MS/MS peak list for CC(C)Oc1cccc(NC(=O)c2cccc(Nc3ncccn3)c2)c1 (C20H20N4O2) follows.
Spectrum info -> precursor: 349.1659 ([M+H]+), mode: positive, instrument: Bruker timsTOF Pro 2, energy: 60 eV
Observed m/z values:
198.067 3
172.085 3
170.072 100
169.064 5
144.058 5
143.061 16
116.050 5
102.034 4
92.050 7
